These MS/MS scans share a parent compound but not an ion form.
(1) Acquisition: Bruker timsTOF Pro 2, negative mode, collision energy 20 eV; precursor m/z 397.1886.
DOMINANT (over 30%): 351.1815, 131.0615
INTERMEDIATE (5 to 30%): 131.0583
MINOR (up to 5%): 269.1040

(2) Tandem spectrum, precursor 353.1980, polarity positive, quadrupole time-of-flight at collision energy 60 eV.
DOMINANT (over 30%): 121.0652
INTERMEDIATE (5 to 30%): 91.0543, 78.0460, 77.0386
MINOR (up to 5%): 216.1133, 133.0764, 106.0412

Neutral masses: 352.1904 from 397.1886 as [M+HCOO]-, 352.1907 from 353.1980 as [M+H]+.
What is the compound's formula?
C20H24N4O2
Fragment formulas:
from the [M+H]+ precursor, 133.0764 C8H9N2+, 121.0652 C8H9O+, 91.0543 C7H7+, 78.0460 C6H6+, 77.0386 C6H5+
What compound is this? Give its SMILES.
COc1ccc(CNC(=O)NCCCn2c(C)nc3ccccc32)cc1
